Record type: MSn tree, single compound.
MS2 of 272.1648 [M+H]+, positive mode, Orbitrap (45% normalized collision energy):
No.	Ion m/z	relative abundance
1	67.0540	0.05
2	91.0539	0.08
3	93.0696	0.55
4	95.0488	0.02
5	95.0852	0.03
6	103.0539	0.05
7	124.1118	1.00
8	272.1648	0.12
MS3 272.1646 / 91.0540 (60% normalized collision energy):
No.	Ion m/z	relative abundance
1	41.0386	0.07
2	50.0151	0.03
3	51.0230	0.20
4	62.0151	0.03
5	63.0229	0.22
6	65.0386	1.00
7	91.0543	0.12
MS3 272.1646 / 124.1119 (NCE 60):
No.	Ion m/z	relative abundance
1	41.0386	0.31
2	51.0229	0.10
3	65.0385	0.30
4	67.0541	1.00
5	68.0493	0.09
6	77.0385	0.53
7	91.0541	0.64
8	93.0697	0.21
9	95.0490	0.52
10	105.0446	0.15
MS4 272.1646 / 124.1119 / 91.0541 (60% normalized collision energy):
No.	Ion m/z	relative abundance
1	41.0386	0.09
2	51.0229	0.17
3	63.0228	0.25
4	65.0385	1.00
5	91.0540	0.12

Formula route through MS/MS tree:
C17H22NO2+, minus C10H15NO2 gives C7H7+
C17H22NO2+, minus C9H8O2 gives C8H14N+, minus CH7N gives C7H7+
Empirical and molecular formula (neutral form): C17H21NO2. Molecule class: Alkaloids and derivatives > Tropane alkaloids. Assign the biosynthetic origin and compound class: Alkaloids; Ornithine alkaloids; Tropane alkaloids. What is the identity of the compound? Atropamine (Apoatropin). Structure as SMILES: C=C(C(=O)OC1CC2CCC(C1)N2C)c1ccccc1.
